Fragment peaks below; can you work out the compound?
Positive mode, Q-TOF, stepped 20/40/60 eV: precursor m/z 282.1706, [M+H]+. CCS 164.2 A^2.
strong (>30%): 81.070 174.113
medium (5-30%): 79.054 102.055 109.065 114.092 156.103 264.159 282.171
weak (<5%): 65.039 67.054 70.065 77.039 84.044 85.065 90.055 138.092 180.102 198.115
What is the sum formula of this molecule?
C15H23NO4
Propose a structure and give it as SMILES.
C1=CCC(C(=O)N(CCC(=O)O)C2CCOCC2)CC1
Compound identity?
3-[1-(cyclohex-3-en-1-yl)-N-(oxan-4-yl)formamido]propanoic acid
